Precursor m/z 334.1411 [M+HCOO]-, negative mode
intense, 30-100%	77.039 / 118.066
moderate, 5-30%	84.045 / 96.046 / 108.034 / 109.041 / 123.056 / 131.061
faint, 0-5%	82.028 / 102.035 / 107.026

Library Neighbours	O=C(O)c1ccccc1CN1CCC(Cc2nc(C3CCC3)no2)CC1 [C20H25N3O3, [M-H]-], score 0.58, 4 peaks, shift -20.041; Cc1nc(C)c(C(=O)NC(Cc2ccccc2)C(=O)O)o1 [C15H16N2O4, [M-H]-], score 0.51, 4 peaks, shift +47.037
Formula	C15H19N3O3
Groups	alcohol; urea; benzene ring
Smiles	Cc1noc(C)c1CNC(=O)NC(CO)c1ccccc1
Instrument	Bruker timsTOF Pro 2
Collision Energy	60 eV
Ccs	179.7
